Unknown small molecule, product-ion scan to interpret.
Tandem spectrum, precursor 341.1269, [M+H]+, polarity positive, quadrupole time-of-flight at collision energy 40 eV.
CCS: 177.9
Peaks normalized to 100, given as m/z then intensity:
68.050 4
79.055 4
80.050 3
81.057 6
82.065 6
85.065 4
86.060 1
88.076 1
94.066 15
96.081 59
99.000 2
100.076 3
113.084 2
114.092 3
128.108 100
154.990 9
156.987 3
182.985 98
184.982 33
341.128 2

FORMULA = C16H21ClN2O4
SMILES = C(=O)(c1cc(Cl)c2c(c1)OCO2)N(C)CC1CC(OC)CN1C
NAME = 7-chloro-N-{[(2S,4S)-4-methoxy-1-methylpyrrolidin-2-yl]methyl}-N-methyl-1,3-dioxaindane-5-carboxamide
